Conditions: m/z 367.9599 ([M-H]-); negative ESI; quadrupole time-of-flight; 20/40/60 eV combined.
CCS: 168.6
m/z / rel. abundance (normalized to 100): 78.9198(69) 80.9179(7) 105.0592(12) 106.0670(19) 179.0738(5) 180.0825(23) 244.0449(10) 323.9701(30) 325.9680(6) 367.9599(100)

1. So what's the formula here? C14H12BrNO4S
2. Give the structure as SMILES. Cc1ccc(NS(=O)(=O)c2ccccc2Br)c(C(=O)O)c1
